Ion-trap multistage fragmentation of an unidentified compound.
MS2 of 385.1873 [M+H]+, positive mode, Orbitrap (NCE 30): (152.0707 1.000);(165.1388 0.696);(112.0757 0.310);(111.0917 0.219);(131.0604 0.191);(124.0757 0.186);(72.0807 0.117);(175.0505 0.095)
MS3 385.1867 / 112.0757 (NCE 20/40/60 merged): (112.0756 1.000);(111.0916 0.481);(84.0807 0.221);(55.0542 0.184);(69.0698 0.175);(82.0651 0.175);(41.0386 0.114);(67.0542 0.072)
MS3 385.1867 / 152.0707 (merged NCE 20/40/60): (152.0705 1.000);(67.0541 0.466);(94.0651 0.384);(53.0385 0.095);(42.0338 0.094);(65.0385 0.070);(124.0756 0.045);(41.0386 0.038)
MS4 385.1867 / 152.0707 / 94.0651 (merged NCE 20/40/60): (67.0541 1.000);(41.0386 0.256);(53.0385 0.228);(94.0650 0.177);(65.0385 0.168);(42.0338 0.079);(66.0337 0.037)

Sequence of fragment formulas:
C20H25N4O4+, minus C14H15N3O3 gives C6H10NO+
C20H25N4O4+, minus C12H15N3O2 gives C8H10NO2+, minus C2H2O2 gives C6H8N+
formula: C20H24N4O4
smiles: O=C(NCC1CC1)C1CCCN(C(=O)Cn2nc(-c3ccccc3)oc2=O)C1
